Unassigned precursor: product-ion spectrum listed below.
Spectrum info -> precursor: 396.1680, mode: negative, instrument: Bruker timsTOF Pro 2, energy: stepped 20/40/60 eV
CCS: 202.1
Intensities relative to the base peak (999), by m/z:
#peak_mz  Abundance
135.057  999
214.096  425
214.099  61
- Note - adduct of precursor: [M+HCOO]-
- What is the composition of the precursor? C20H22N5O4-
- Formula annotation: C19H21N5O2
- how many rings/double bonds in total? 12
- Proposed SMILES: Cc1c(C(=O)NC2CC(O)C2n2cccn2)cnn1Cc1ccccc1
- Assigned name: 1-benzyl-N-[(1S,2R,3R)-3-hydroxy-2-(1H-pyrazol-1-yl)cyclobutyl]-5-methyl-1H-pyrazole-4-carboxamide
